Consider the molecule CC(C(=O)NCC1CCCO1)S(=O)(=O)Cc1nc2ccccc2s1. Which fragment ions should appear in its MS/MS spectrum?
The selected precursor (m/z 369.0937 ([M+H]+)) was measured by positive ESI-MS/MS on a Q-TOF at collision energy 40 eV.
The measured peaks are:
above 30% of base peak: 176.053,149.030 [C8H7NS+],148.022 [C8H6NS+] | 5-30%: 204.049,151.028,85.064 [C5H9O+],84.057 [C5H8O+] | below 5%: 268.010 [C11H10NO3S2+],178.050,164.017,104.049,102.091 [C5H12NO+]
CCS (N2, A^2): 179.8
